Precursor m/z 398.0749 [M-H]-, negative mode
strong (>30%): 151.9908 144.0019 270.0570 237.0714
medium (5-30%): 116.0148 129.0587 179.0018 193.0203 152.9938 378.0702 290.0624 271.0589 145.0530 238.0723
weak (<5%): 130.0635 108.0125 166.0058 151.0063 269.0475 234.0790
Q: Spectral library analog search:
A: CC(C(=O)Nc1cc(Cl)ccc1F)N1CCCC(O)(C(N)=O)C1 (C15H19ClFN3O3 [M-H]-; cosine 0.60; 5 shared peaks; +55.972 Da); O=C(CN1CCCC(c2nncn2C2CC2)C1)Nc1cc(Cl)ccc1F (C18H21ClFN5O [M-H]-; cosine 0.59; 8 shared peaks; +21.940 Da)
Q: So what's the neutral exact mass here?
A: 399.0820
Q: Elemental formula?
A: C17H19ClFN3O3S
Q: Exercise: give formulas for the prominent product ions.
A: 378.0702 C17H17ClN3O3S-; 179.0018 C8H4ClN2O-; 151.9908 C7H3ClNO-; 151.0063 C7H4ClN2-; 144.0019 C6H4ClFN-; 129.0587 C9H7N-; 108.0125 C2H6NO2S-
Q: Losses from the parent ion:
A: FH (hydrogen fluoride) to 378.0702
Q: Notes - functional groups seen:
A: amide; aniline nitrogen; sulfonamide; benzene ring; aryl fluoride; aryl chloride
Q: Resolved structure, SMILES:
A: Cc1ccc(NCC(=O)Nc2ccc(Cl)cc2F)cc1S(=O)(=O)N(C)C
Q: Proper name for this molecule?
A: N-(4-chloro-2-fluorophenyl)-2-{[3-(dimethylsulfamoyl)-4-methylphenyl]amino}acetamide
Q: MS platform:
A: Bruker timsTOF Pro 2
Q: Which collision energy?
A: 40 eV
Q: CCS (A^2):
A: 194.4
